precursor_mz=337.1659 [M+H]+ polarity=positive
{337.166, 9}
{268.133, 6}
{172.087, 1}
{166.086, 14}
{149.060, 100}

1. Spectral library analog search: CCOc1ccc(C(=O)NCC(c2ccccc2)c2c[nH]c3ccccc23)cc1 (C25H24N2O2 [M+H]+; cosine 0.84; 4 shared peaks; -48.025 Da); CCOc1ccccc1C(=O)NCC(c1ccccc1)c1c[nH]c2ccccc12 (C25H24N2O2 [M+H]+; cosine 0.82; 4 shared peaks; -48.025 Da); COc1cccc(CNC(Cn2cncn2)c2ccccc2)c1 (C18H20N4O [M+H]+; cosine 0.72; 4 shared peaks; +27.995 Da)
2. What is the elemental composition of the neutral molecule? C19H20N4O2
3. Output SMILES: CCOc1ccc(C(=O)NC(Cn2nccn2)c2ccccc2)cc1
4. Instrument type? Orbitrap ID-X
5. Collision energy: NCE 15
